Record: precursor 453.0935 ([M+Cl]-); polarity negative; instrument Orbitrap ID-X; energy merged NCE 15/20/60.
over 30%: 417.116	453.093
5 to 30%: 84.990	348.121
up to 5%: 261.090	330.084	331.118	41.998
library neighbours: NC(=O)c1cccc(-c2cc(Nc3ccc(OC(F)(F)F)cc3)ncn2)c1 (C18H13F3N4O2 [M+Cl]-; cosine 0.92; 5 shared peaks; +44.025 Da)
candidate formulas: C22H23FO5S (-2.2 ppm), C20H17F3N4O3 (-2.8 ppm), C12H19ClF4N8O2 (-3.5 ppm), C13H23ClF3N6O2P (-4.7 ppm); 107 CHNOPSFCl formulas within 5 ppm
formula: C20H17F3N4O3
fragments: 417.116 C20H16F3N4O3-; 331.118 C17H14F3N4-; 84.990 CF3O-
rdbe: 13
class: Pyrimidines and pyrimidine derivatives
name: GNF-5
smiles: O=C(NCCO)c1cccc(-c2cc(Nc3ccc(OC(F)(F)F)cc3)ncn2)c1
